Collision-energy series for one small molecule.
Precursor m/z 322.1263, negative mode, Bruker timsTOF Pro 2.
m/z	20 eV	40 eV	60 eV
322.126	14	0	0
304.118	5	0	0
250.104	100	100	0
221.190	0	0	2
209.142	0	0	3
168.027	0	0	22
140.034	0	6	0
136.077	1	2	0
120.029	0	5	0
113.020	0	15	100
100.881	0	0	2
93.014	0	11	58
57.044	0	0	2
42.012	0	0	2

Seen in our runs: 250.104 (C17H13FN-) tops the low-energy scan, 113.020 (C6H3F2-) tops the high-energy scan.
ADDUCT	[M-H]-
FRAGMENTS	250.104 C17H13FN-, 168.027 C8H4F2NO-, 113.020 C6H3F2-, 93.014 C6H2F-
FORMULA	C17H19F2NO3
SMILES	c1(CN(CCC(=O)O)C(=O)C2CC2C2CC2)ccc(F)c(F)c1
